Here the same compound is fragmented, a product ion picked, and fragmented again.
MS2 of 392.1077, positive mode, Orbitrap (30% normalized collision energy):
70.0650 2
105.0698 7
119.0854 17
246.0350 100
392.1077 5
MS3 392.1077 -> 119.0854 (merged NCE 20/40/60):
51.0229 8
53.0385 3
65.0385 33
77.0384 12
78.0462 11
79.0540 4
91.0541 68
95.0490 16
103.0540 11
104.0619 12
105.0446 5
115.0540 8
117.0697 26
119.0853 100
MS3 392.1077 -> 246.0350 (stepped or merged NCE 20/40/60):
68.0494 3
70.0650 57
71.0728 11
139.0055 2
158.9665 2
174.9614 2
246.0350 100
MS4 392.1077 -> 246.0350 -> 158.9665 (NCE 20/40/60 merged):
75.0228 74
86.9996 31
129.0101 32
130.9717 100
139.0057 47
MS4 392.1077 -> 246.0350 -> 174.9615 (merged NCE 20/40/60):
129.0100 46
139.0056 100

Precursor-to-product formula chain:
C20H23ClNO3S+ -(C11H12ClNO3S)-> C9H11+
C20H23ClNO3S+ -(C10H10O)-> C10H13ClNO2S+ -(C4H9NO)-> C6H4ClOS+
C20H23ClNO3S+ -(C10H10O)-> C10H13ClNO2S+ -(C4H9N)-> C6H4ClO2S+
- Which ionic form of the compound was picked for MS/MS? [M+H]+
- So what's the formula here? C20H22ClNO3S
- Propose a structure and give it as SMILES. Cc1ccccc1CCC(=O)N1CCC(S(=O)(=O)c2ccc(Cl)cc2)C1
